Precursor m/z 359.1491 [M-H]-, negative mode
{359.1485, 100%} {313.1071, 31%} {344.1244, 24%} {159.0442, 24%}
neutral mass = 360.1573
formula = C20H24O6
fragments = 344.1244 C19H20O6-, 313.1071 C18H17O5-, 159.0442 C10H7O2-
class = Aryltetralin lignans
np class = Shikimates and Phenylpropanoids > Lignans
smiles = Oc1ccc(C2c3cc(O)c(OC)cc3CC(CO)C2CO)cc1OC
name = Isolariciresinol
reported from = Rubia yunnanensis, Taxus cuspidata, Taxus baccata, Salacia chinensis and 26 more
instrument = Orbitrap ID-X
collision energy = NCE 20/45/60 merged
